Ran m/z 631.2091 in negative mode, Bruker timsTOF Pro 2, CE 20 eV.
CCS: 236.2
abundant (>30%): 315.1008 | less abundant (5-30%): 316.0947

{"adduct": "[2M-H]-", "formula": "C17H12N6O", "precursor_ion": "C34H23N12O2-", "fragments": "315.1008 C17H11N6O-", "rdbe": "15"}
